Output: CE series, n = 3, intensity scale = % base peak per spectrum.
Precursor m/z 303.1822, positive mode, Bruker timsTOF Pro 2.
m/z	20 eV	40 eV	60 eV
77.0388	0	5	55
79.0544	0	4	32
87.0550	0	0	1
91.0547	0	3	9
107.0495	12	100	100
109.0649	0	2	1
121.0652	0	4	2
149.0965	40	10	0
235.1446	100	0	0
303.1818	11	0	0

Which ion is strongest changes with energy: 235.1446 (C13H19N2O2+) at the low end, 107.0495 (C7H7O+) at the high end.
- Ion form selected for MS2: [M+H]+
- Major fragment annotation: 235.1446 C13H19N2O2+; 149.0965 C10H13O+; 107.0495 C7H7O+; 79.0544 C6H7+; 77.0388 C6H5+
- Neutral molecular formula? C16H22N4O2
- SMILES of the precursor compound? CC(C)Oc1ccccc1CNC(=O)NCCn1ccnc1
- Which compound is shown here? 3-[2-(1H-imidazol-1-yl)ethyl]-1-{[2-(propan-2-yloxy)phenyl]methyl}urea
